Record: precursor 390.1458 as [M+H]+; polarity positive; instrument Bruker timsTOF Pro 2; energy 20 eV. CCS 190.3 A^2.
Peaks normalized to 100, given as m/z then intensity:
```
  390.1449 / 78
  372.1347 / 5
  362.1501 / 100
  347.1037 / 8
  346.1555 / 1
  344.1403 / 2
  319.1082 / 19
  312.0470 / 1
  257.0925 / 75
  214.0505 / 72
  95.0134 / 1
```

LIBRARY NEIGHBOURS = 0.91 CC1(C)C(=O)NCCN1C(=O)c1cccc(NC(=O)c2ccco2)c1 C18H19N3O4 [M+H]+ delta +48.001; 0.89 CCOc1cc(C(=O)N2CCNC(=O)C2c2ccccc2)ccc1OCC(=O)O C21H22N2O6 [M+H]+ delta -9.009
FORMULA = C22H19N3O4
FRAGMENTS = 362.1501 C21H20N3O3+, 257.0925 C14H13N2O3+, 214.0505 C12H8NO3+
SMILES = C1CN(C(=O)c2cccc(NC(=O)c3ccco3)c2)C(c2ccccc2)C(=O)N1
